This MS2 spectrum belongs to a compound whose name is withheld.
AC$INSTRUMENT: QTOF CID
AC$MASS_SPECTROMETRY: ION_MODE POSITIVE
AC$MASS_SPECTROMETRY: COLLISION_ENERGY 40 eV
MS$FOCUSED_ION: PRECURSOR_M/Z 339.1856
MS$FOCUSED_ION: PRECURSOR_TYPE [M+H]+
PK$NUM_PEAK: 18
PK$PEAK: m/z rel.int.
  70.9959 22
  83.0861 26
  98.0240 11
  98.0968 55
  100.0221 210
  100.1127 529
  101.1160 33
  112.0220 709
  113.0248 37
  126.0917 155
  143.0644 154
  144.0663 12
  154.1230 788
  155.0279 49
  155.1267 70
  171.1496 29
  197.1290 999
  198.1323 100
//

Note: [M+H]+ assumed; M = 339.1856 - 1.0073 = 338.1783 Da.
For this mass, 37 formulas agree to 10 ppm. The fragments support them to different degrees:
C13H27FN4O3S -1.4 ppm, 95%
C16H26N4O2S +2.0 ppm, 96%
C14H31N2O3PS -2.9 ppm, 96%
C9H23FN10OS +6.6 ppm, 96%
Equal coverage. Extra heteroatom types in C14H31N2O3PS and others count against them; C16H26N4O2S stands (+2.0 ppm, RDBE 6).
With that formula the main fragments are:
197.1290 C10H17N2O2+, loss of C6H10N2S
155.0279 C6H7N2OS+, loss of C10H20N2O
154.1230 C9H16NO+, loss of C7H11N3OS
143.0644 C6H11N2S+, loss of C10H16N2O2
126.0917 C7H12NO+, loss of C9H15N3OS
112.0220 C5H6NS+, loss of C11H21N3O2
100.1127 C6H14N+, loss of C10H13N3O2S
100.0221 C4H6NS+, loss of C12H21N3O2
98.0968 C6H12N+, loss of C10H15N3O2S
In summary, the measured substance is Cc1ncc(CN(C)C(=O)NCCC(=O)N2CCCCCC2)s1, of composition C16H26N4O2S.
